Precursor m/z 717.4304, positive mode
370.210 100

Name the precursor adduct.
[2M+Na]+
What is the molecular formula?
C19H29N3O3
Instrument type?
Bruker timsTOF Pro 2
Energy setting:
40 eV
Collision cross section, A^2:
264.6
